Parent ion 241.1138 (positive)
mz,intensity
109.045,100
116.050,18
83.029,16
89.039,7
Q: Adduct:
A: [M+H]+
Q: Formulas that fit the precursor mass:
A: C15H13FN2 (+1.0 ppm), C14H18ClF (-6.6 ppm), C11H22Cl2O (+7.3 ppm), C10H16N4OS (+8.5 ppm); 13 CHNOPSFCl formulas within 10 ppm
Q: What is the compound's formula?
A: C15H13FN2
Q: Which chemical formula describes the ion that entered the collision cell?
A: C15H14FN2+
Q: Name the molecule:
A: 4-({[(3-fluorophenyl)methyl]amino}methyl)benzonitrile
Q: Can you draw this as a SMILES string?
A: N#Cc1ccc(CNCc2cccc(F)c2)cc1
Q: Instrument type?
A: Bruker timsTOF Pro 2
Q: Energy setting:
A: 40 eV
Q: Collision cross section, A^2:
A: 163.8
